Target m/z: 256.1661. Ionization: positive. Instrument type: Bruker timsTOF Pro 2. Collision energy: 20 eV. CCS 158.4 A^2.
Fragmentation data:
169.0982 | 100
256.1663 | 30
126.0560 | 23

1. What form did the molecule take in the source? [M+H]+
2. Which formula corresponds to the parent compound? C12H21N3O3
3. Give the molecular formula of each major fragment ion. 169.0982 C8H13N2O2+; 126.0560 C6H8NO2+
4. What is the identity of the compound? 2-{[2-(2,5-dioxopyrrolidin-1-yl)ethyl](methyl)amino}-N-(propan-2-yl)acetamide
5. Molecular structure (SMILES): CC(C)NC(=O)CN(C)CCN1C(=O)CCC1=O
